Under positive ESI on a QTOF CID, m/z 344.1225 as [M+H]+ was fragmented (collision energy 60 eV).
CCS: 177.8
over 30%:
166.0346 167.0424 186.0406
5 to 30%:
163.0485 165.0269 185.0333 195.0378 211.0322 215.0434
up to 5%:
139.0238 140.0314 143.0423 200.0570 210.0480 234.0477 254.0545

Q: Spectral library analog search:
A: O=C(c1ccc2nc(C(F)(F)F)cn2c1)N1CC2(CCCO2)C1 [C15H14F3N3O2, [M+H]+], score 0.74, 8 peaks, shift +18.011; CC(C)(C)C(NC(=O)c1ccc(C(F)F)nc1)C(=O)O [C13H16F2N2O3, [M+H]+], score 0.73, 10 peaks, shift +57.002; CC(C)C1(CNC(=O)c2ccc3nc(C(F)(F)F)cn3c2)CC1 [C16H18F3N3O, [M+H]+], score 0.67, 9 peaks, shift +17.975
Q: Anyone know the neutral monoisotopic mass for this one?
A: 343.1144
Q: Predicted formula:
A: C15H16F3N3O3
Q: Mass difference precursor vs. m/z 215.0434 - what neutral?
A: C6H11NO2
Q: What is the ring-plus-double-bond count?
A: 8
Q: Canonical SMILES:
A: COC1CC(CO)N(C(=O)c2ccc3nc(C(F)(F)F)cn3c2)C1
Q: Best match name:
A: [(2S,4S)-4-methoxy-1-[2-(trifluoromethyl)imidazo[1,2-a]pyridine-6-carbonyl]pyrrolidin-2-yl]methanol
